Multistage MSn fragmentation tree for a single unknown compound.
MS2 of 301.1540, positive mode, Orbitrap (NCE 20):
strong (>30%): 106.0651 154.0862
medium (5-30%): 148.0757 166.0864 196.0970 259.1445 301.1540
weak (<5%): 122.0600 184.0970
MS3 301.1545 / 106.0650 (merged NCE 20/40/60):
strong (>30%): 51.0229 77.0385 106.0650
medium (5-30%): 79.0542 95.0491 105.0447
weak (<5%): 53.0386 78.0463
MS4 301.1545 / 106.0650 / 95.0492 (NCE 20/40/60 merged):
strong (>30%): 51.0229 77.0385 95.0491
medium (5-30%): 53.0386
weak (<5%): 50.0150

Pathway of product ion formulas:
C17H21N2O3+, minus C10H13NO3 gives C7H8N+
{"adduct": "[M+H]+", "formula": "C17H20N2O3", "smiles": "CC(=O)N(CN1C(=O)C2CCCCC2C1=O)c1ccccc1"}
